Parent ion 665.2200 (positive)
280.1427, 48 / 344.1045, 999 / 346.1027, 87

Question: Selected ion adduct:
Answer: [2M+Na]+
Question: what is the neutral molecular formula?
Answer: C15H19N3O3S
Question: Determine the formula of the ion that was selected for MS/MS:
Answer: C30H38N6NaO6S2+
Question: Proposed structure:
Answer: CC(C)n1cnc(S(=O)(=O)N2CCCc3cccc(O)c32)c1
Question: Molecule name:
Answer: 1-{[1-(propan-2-yl)-1H-imidazol-4-yl]sulfonyl}-1,2,3,4-tetrahydroquinolin-8-ol
Question: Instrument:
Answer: Bruker timsTOF Pro 2
Question: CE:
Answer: 20 eV
Question: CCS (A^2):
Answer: 246.8
